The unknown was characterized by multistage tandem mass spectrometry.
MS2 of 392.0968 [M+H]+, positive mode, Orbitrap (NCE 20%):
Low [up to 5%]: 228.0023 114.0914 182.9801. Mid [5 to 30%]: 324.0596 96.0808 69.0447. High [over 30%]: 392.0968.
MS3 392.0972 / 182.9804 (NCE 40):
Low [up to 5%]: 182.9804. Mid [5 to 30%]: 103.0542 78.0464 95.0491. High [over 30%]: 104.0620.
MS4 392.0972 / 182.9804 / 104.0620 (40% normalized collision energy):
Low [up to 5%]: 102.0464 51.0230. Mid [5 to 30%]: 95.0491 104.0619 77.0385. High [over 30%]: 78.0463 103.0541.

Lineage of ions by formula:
C18H23BrN3O2+, minus C10H15N3O2 gives C8H8Br+, minus Br gives C8H8+
Anyone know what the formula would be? C18H22BrN3O2
Structure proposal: O=C(CCc1cccc(Br)c1)NC1CC(Cn2ccnc2)CC1O
